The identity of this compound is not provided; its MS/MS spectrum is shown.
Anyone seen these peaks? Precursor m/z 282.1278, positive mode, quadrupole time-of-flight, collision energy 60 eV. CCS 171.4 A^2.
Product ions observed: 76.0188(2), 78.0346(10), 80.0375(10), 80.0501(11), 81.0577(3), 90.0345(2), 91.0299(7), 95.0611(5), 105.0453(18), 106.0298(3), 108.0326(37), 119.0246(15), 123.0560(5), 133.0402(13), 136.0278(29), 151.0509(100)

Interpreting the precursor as [M+H]+ gives M = 282.1278 - 1.0073, i.e. 281.1205 Da.
Mass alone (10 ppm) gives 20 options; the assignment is C13H19N3O2S, error +2.6 ppm, RDBE 6.
What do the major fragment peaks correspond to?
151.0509 C7H7N2O2+, loss of C6H13NS
136.0278 C6H4N2O2+, loss of C7H16NS
133.0402 C7H5N2O+, loss of C6H15NOS
119.0246 C6H3N2O+, loss of C7H17NOS
108.0326 C5H4N2O+, loss of C8H16NOS
105.0453 C6H5N2+, loss of C7H15NO2S
80.0501 C5H6N+, loss of C8H14N2O2S
80.0375 C4H4N2+, loss of C9H16NO2S
78.0346 C5H4N+, loss of C8H16N2O2S
Fragments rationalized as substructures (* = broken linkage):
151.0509 *C(=O)Nc1ccc(=O)n(C)c1
136.0278 *C(=O)Nc1ccc(=O)n(*)c1
108.0326 *Nc1ccc(=O)n(*)c1
Best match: Cn1cc(NC(=O)N2CCSC(C)(C)C2)ccc1=O [C13H19N3O2S]
